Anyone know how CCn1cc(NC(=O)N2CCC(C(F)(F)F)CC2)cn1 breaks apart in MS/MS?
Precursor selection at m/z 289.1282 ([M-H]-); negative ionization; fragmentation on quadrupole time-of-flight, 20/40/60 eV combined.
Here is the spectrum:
92.0507 42 C6H6N-
107.0128 130 C4H2F3-
108.0209 604 C4H2N3O-
112.0568 50 C6H7FN-
136.0517 606 C6H6N3O-
269.1226 318 C12H15F2N4O-
289.1290 999 C12H16F3N4O-
Ion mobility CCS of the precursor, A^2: 167.8
